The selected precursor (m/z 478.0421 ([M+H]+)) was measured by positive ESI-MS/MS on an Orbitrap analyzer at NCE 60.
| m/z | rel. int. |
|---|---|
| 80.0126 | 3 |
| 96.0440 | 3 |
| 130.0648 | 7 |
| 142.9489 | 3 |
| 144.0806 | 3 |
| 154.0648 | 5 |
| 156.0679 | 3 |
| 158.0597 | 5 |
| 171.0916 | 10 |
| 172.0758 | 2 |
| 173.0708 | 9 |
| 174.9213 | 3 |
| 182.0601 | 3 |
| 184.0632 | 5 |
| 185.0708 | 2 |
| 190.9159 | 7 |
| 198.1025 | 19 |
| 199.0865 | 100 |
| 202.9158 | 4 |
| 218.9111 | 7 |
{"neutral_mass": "477.0358", "formula": "C20H20BrN3O4S", "fragments": "218.9111 C6H4BrO2S+; 199.0865 C12H11N2O+; 198.1025 C12H12N3+; 173.0708 C10H9N2O+; 171.0916 C11H11N2+", "smiles": "CCOc1ccc(Br)cc1S(=O)(=O)NCCn1nc(-c2ccccc2)ccc1=O"}
